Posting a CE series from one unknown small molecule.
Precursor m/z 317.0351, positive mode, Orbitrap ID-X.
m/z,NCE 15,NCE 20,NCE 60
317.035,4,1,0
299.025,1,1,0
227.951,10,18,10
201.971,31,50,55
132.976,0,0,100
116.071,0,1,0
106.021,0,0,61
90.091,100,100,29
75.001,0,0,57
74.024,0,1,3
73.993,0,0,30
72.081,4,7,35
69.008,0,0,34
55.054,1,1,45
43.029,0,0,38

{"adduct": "[M+H]+", "fragments": "227.951 C4HF3N3OS2+, 201.971 C3H3F3N3S2+, 90.091 C4H12NO+, 72.081 C4H10N+, 69.008 C2HN2O+, 55.054 C4H7+, 43.029 CH3N2+", "formula": "C8H11F3N4O2S2", "smiles": "CC(CO)CNC(=O)Nc1nnc(SC(F)(F)F)s1"}
